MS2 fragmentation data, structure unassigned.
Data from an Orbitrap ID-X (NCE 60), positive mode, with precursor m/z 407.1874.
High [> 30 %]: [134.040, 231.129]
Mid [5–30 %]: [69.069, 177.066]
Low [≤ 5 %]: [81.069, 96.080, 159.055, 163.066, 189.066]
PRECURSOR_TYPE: [M+H]+
Predicted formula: C23H23FN4O2
Which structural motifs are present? methoxy; tertiary amine; nitrile; benzene ring; piperidine; pyrimidine; aryl fluoride
Write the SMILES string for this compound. COc1ccc2c(=O)n(CC3CCN(Cc4ccc(C#N)cc4F)CC3)cnc2c1
Record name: 3-fluoro-4-({4-[(7-methoxy-4-oxo-3,4-dihydroquinazolin-3-yl)methyl]piperidin-1-yl}methyl)benzonitrile
